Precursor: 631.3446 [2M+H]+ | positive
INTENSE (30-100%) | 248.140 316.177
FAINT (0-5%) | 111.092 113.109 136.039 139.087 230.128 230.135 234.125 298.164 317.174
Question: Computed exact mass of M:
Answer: 315.1695
Question: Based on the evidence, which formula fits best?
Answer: C16H21N5O2
Question: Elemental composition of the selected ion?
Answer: C32H43N10O4+
Question: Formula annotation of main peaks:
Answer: 316.177 C16H22N5O2+; 248.140 C13H18N3O2+; 113.109 C6H13N2+
Question: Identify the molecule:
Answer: 3-[4-ethyl-3-(1H-imidazol-2-yl)piperazine-1-carbonyl]-6-methyl-1,2-dihydropyridin-2-one
Question: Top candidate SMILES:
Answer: CCN1CCN(C(=O)c2ccc(C)[nH]c2=O)CC1c1ncc[nH]1
Question: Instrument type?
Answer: Bruker timsTOF Pro 2
Question: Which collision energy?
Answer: 40 eV
Question: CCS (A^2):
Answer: 256.5
